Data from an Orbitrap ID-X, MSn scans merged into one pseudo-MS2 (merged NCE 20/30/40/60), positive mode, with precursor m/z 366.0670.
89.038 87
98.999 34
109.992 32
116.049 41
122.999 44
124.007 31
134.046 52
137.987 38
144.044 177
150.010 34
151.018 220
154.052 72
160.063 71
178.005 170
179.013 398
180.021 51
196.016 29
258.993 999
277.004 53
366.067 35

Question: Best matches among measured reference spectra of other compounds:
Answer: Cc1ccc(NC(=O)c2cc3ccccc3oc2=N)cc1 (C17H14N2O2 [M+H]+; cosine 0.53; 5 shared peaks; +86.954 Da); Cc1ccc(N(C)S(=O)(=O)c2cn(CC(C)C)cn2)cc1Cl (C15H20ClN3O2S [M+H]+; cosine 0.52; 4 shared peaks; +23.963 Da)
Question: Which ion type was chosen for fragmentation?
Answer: [M+H]+
Question: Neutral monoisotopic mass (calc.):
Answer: 365.0601
Question: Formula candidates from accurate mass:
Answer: C16H16ClN3O3S (-1.0 ppm), C24H12ClNO (-2.8 ppm), C17H11F4N3S (-3.4 ppm); 64 CHNOPSFCl formulas within 5 ppm
Question: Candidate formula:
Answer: C16H16ClN3O3S
Question: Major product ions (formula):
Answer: 258.993 C9H8ClN2O3S+, 180.021 C9H7ClNO+, 178.005 C9H5ClNO+, 144.044 C9H6NO+, 89.038 C7H5+
Question: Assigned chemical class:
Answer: Organoheterocyclic compounds > Diazanaphthalenes > Benzodiazines
Question: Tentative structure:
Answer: Cc1ccccc1N1C(=O)c2cc(S(N)(=O)=O)c(Cl)cc2NC1C
Question: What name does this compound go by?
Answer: BIDD:GT0410
